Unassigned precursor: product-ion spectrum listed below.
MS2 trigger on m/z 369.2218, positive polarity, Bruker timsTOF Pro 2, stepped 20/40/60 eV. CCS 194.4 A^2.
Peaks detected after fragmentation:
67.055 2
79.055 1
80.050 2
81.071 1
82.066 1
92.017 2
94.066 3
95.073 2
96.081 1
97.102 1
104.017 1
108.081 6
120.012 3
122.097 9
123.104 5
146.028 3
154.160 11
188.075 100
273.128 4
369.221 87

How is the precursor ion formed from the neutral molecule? [M+H]+. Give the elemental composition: C19H32N2O3S. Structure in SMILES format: CC1CCC(N(C(=O)CN2CCS(=O)(=O)CC2C2CC2)C2CC2)CC1. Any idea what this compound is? N-cyclopropyl-2-(3-cyclopropyl-1,1-dioxo-1lambda6-thiomorpholin-4-yl)-N-(4-methylcyclohexyl)acetamide.
